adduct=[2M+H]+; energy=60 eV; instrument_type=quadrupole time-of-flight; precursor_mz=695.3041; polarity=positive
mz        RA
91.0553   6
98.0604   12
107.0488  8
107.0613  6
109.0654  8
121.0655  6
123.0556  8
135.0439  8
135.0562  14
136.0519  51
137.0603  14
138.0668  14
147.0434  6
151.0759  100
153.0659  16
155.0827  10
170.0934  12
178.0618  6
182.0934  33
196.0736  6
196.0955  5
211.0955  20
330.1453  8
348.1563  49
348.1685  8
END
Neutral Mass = 347.1481
Formula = C17H21N3O5
Precursor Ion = C34H43N6O10+
Groups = amide, methoxy, benzene ring, pyrazole
Smiles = c1n[nH]cc1OC1COCC1NC(=O)COc1ccc(C)cc1OC
